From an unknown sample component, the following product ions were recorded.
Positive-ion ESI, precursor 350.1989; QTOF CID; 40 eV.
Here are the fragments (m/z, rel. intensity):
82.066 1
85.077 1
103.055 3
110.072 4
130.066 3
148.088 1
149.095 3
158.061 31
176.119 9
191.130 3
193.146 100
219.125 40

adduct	[M+H]+
formula	C20H23N5O
rdbe	12
groups	amide; benzene ring; indole; piperidine
smiles	C1(c2nnc3n2CCC3)CCN(C(=O)c2cc3cc(C)ccc3[nH]2)CC1
